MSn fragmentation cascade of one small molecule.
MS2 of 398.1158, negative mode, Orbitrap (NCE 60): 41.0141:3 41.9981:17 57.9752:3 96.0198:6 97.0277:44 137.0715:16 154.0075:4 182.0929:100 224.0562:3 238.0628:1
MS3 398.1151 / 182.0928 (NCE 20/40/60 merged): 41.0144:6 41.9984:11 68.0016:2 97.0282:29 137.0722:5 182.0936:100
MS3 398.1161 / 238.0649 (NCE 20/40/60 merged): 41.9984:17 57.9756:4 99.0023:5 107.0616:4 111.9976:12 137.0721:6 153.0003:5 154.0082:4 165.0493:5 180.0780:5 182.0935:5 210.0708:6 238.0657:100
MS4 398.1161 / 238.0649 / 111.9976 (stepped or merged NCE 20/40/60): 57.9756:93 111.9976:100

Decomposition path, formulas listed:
C18H19F3N3O2S-, minus C8H7F3 gives C10H12N3O2S-
ADDUCT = [M-H]-
FORMULA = C18H20F3N3O2S
SMILES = NC(C(=O)Nc1ncc(Cc2ccc(C(F)(F)F)cc2)s1)C1CCOCC1
